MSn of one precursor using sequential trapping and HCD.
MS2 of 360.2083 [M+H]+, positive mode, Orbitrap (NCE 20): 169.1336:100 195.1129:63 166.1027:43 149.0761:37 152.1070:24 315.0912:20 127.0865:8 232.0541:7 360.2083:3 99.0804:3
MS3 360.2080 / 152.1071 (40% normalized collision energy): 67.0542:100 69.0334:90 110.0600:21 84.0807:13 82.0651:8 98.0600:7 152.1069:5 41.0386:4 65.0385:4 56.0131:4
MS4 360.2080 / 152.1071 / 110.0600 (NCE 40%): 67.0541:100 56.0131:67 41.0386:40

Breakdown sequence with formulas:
C20H27FN3O2+, minus C11H13FN2O gives C9H14NO+, minus C3H6 gives C6H8NO+
- Formula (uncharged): C20H26FN3O2
- Identify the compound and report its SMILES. O=C(C1CC1)N1CCC(NC(=O)NCC2(c3ccc(F)cc3)CC2)CC1
